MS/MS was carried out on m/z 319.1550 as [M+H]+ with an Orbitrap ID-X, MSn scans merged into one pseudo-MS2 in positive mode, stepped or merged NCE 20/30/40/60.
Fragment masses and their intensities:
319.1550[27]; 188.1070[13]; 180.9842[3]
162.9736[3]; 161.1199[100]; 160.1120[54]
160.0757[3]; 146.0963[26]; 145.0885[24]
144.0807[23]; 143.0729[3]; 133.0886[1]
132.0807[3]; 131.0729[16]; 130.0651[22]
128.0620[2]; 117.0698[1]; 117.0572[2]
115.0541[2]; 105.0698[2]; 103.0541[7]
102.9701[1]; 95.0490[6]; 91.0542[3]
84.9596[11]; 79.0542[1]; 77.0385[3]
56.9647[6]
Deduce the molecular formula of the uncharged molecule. C19H18N4O. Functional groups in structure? amide, benzene ring. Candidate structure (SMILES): Cc1cc(C)c2c(c1)CCCN2C(=O)c1nnc2ccccc2n1.
